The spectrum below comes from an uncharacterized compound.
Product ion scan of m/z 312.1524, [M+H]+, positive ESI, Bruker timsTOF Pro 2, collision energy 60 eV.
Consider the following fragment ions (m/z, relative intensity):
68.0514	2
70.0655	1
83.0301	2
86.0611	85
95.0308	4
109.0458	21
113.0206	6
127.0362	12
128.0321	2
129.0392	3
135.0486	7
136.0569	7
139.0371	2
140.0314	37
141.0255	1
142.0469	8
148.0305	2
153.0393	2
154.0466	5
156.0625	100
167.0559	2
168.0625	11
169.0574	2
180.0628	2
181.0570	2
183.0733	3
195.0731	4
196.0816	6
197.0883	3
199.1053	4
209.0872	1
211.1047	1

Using [M+H]+, the arithmetic 312.1524 - 1.0073 gives 311.1451 Da for M.
27 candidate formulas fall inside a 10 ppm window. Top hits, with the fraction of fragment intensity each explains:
C10H25N5O2S2 +0.5 ppm, 87%
C15H19F2N3O2 +1.9 ppm, 98%
C8H16F3N9O +6.9 ppm, 86%
Fragment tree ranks C15H19F2N3O2 first (+1.9 ppm, RDBE 7).
Observed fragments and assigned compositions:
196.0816 C10H10F2N2+, loss of C5H10NO2
168.0625 C9H8F2N+, loss of C6H12N2O2
156.0625 C8H8F2N+, loss of C7H12N2O2
154.0466 C8H6F2N+, loss of C7H14N2O2
142.0469 C7H6F2N+, loss of C8H14N2O2
140.0314 C7H4F2N+, loss of C8H16N2O2
127.0362 C7H5F2+, loss of C8H15N3O2
113.0206 C6H3F2+, loss of C9H17N3O2
86.0611 C4H8NO+, loss of C11H12F2N2O
Hit: 2-[4-(2,5-difluorophenyl)piperazine-1-carbonyl]morpholine, C15H19F2N3O2, O=C(C1CNCCO1)N1CCN(c2cc(F)ccc2F)CC1
